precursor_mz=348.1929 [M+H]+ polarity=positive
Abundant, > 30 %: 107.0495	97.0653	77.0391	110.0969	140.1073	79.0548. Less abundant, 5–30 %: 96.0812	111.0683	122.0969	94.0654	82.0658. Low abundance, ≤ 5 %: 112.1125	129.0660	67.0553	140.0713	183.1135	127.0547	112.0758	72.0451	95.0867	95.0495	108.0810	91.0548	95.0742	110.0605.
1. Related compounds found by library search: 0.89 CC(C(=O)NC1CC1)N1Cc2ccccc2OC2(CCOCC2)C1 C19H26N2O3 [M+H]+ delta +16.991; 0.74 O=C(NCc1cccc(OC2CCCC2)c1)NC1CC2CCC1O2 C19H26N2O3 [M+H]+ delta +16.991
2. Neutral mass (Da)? 347.1845
3. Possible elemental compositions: C17H30ClNO4 (-2.1 ppm), C18H25N3O4 (+3.2 ppm), C14H27FN5O2P (-8.7 ppm); 34 CHNOPSFCl formulas within 10 ppm
4. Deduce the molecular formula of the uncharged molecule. C18H25N3O4
5. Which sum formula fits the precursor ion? C18H26N3O4+
6. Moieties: amide; imide; tertiary amine; urea; benzene ring
7. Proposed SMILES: CNC(=O)NC(=O)C(C)N1Cc2ccccc2OC2(CCOCC2)C1
8. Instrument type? Bruker timsTOF Pro 2
9. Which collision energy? 60 eV
